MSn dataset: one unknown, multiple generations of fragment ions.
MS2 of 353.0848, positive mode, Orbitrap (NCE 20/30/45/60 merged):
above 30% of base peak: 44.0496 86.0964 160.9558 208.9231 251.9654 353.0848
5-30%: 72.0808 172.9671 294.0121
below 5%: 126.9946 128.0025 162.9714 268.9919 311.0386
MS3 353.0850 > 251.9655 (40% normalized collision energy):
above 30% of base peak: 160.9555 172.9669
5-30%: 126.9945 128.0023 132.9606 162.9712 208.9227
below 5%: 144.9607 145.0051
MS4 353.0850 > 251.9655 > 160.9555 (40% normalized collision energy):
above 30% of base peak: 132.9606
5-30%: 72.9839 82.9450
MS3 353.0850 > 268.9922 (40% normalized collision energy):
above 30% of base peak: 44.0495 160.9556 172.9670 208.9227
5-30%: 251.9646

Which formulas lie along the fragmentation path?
C14H23Cl2N2O2S+ -(C6H15N)-> C8H8Cl2NO2S+
C14H23Cl2N2O2S+ -(C6H12)-> C8H11Cl2N2O2S+
adduct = [M+H]+
formula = C14H22Cl2N2O2S
smiles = C(C)(C)N(CCNC(C)C)S(=O)(=O)c1ccc(Cl)cc1Cl
